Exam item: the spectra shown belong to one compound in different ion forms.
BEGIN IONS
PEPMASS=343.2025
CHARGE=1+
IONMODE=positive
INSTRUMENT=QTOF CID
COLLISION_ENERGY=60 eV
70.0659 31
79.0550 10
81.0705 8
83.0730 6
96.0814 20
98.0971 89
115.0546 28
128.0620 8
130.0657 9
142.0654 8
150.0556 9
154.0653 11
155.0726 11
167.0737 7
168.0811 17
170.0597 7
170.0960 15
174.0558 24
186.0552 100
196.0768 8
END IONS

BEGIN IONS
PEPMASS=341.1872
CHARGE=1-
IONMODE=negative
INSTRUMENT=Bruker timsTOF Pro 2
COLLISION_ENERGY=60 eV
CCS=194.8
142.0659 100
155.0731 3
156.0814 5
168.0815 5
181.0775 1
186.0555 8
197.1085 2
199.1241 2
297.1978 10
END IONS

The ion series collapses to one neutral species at 342.1952 from 343.2025 as [M+H]+; 342.1945 from 341.1872 as [M-H]-.
Question: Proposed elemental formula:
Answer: C20H26N2O3
Question: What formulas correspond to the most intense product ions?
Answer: from the [M+H]+ precursor, 186.0552 C11H8NO2+, 174.0558 C10H8NO2+, 98.0971 C6H12N+, 96.0814 C6H10N+, 70.0659 C4H8N+
Question: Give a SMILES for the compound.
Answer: O=C(O)c1ccc2[nH]cc(C3CCN(CC4CCCOC4)CC3)c2c1
